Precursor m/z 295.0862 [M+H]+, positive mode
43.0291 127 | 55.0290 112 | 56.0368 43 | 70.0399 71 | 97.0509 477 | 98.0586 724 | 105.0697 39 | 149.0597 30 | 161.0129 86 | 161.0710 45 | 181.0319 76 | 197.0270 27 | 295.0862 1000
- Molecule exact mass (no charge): 294.0787
- What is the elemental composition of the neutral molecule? C12H14N4O3S
- What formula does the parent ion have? C12H15N4O3S+
- Please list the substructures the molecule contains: sulfonamide, benzene ring
- Proposed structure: Cn1nncc1NS(=O)(=O)c1ccc2c(c1)CCCO2
- Instrument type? Orbitrap ID-X, MSn scans merged into one pseudo-MS2
- Energy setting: stepped or merged NCE 20/40/45/60
